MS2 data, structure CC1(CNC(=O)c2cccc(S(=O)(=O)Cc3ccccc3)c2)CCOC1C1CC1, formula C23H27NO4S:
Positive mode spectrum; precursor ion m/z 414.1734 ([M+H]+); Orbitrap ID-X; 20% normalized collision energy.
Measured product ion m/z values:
strong (>30%): 121.101 259.043
medium (5-30%): 93.070 95.085 109.101 127.112 139.112 288.069
